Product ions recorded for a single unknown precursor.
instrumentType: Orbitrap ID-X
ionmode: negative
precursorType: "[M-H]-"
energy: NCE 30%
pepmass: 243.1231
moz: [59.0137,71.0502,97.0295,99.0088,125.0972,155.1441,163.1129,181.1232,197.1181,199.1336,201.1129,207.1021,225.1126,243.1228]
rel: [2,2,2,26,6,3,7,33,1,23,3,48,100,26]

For [M-H]- the neutral molecule weighs 243.1231 + 1.0073 = 244.1304.
Only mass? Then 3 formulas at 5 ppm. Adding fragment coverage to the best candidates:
C13H21FOS +2.7 ppm, 46%
C12H20O5 -2.9 ppm, 81%
C8H16F4N4 -3.0 ppm, 0%
Evidence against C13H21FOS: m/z 181.1232 is matched only by C11H17O2- from C12H20O5.
Assigned: C12H20O5; ppm error -2.9; rings + double bonds 3.
Main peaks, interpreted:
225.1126 C12H17O4-, loss of water (H2O)
207.1021 C12H15O3-, loss of two waters (H4O2)
199.1336 C11H19O3-, loss of carbon dioxide (CO2)
181.1232 C11H17O2-, loss of CH2O3
163.1129 C11H15O-, loss of CH4O4
125.0972 C8H13O-, loss of C4H6O4
99.0088 C4H3O3-, loss of C8H16O2
Identified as 4-Oxododecanedioic acid (C12H20O5); SMILES: O=C(O)CCCCCCCC(=O)CCC(=O)O
Isolated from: Fusarium fujikuroi
